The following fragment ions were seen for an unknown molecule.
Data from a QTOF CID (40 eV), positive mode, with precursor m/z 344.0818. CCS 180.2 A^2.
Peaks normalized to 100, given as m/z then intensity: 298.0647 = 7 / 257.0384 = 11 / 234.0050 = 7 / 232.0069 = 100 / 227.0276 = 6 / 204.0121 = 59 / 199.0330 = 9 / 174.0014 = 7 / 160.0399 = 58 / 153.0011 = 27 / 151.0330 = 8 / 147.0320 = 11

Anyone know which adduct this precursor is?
[M+H]+
Neutral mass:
343.0739
Predicted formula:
C15H13N5O3S
Note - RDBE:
12
Propose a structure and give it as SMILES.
Cc1c(NC(=O)c2csc(-c3ccc4c(c3)OCO4)n2)nnn1C
